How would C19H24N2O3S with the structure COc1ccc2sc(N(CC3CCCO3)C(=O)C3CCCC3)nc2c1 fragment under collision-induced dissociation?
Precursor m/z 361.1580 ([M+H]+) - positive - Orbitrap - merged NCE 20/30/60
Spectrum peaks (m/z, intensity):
BEGIN PEAKS
67.054 7
69.070 23
85.064 8
154.032 3
181.043 30
193.043 5
265.100 100
361.158 10
END PEAKS
